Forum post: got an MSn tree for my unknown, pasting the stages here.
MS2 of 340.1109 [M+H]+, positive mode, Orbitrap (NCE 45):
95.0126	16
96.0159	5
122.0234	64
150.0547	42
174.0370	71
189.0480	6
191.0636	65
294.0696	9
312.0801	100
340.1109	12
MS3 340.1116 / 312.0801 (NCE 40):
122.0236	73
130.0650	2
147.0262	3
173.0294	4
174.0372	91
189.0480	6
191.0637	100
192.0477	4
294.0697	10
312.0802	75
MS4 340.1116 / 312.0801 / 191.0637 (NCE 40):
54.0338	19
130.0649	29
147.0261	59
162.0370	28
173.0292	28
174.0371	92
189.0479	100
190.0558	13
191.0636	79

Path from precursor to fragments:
C18H18N3O2S+, minus C2H4 gives C16H14N3O2S+, minus C6H3NO2 gives C10H11N2S+
Provide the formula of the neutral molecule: C18H17N3O2S. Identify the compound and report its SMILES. CCOc1ccc(C(=O)NCc2cncc(-c3cccs3)c2)cn1.
